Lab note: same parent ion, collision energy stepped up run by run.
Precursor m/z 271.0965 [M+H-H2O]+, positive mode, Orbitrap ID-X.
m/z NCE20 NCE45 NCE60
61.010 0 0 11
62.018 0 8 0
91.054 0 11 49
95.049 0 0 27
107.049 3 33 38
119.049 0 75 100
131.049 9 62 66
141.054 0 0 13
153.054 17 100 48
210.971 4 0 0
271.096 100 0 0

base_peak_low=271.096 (C16H15O4+); base_peak_high=119.049 (C8H7O+)
Question: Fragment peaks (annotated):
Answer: 153.054 C8H9O3+, 141.054 C7H9O3+, 131.049 C9H7O+, 119.049 C8H7O+, 107.049 C7H7O+, 95.049 C6H7O+, 91.054 C7H7+
Question: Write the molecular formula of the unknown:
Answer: C16H16O5
Question: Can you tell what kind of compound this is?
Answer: Linear 1,3-diarylpropanoids
Question: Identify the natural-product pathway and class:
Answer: Shikimates and Phenylpropanoids / Flavonoids / Chalcones
Question: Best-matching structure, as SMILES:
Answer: COc1cc(O)cc(O)c1CCC(=O)c1ccc(O)cc1
Question: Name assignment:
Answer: Loureirin D
Question: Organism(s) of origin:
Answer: Dracaena cochinchinensis
